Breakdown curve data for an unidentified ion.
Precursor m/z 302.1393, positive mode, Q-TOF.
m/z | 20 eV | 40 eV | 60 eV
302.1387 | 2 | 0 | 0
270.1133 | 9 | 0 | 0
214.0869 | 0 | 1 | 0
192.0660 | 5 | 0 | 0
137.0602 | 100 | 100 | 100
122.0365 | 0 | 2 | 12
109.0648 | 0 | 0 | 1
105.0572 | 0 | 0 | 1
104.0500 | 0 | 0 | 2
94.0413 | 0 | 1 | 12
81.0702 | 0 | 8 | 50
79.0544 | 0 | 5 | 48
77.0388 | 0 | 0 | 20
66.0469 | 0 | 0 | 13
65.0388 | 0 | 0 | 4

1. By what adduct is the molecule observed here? [M+H]+
2. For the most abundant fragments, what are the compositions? 137.0602 C8H9O2+, 122.0365 C7H6O2+, 94.0413 C6H6O+, 81.0702 C6H9+, 79.0544 C6H7+, 77.0388 C6H5+, 66.0469 C5H6+
3. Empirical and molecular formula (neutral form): C17H19NO4
4. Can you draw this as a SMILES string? CCc1oc(C(=O)N(C)c2ccccc2C(=O)OC)cc1C
